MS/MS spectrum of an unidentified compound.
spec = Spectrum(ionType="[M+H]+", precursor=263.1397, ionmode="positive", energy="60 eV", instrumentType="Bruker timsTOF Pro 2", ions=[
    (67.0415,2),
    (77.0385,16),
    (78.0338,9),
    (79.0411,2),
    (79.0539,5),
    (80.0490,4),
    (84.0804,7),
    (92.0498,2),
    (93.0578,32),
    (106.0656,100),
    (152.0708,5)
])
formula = C14H18N2O3
smiles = O=C(O)C1CCCCN1C(=O)CCc1ccncc1
name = 1-[3-(pyridin-4-yl)propanoyl]piperidine-2-carboxylic acid
